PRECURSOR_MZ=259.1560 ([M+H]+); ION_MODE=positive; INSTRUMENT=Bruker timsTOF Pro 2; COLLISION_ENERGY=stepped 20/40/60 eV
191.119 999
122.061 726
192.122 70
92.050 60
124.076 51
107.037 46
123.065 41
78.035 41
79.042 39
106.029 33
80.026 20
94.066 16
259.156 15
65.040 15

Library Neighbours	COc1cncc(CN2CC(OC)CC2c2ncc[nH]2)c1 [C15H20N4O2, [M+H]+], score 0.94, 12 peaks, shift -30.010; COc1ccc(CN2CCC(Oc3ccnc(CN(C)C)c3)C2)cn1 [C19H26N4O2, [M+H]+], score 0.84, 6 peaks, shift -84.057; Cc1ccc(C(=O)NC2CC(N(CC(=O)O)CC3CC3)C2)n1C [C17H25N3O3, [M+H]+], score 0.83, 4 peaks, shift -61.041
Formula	C14H18N4O
Precursor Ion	C14H19N4O+
Groups	methoxy, tertiary amine, pyridine, pyrrolidine, imidazole
Smiles	COc1cncc(CN2CCCC2c2ncc[nH]2)c1
Name	3-{[2-(1H-imidazol-2-yl)pyrrolidin-1-yl]methyl}-5-methoxypyridine
